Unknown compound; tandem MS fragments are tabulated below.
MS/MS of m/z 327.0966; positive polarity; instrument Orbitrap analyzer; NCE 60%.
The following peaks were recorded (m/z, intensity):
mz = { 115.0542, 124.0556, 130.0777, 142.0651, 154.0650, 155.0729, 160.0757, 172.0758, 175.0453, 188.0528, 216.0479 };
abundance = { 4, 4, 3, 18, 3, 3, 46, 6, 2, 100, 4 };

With [M+H]+ as the ion type, we get M = 327.0966 - 1.0073 = 326.0893.
Exam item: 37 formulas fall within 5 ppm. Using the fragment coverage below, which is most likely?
C18H15FN2OS +1.3 ppm, 100%
C10H11FN8O4 +1.8 ppm, 100%
C15H16F2N2O2S -2.2 ppm, 100%
Both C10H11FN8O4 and C18H15FN2OS rationalize the MS/MS pattern to the same extent, and the correct formula is C18H15FN2OS (+1.3 ppm, RDBE 12).
Peak-by-peak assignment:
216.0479 C12H10NOS+, loss of C6H6FN
188.0528 C11H10NS+, loss of C7H6FNO
142.0651 C10H8N+, loss of C8H8FNOS
124.0556 C7H7FN+, loss of C11H9NOS
Fragment-to-structure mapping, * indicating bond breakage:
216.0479 *C(=O)CSc1cc(C)c2ccccc2n1
188.0528 *CSc1cc(C)c2ccccc2n1
142.0651 *c1cc(C)c2ccccc2n1
All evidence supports C18H15FN2OS with the connectivity Cc1cc(SCC(=O)Nc2ccccc2F)nc2ccccc12.
